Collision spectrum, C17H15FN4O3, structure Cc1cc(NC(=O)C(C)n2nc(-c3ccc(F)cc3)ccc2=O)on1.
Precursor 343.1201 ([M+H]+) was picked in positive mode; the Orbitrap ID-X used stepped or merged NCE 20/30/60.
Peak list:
m/z;abundance;Ion
96.044;4;
99.055;7;C4H7N2O+
148.055;10;
176.051;5;
189.082;8;C11H10FN2+
191.061;8;C10H8FN2O+
217.077;78;C12H10FN2O+
245.072;100;C13H10FN2O2+
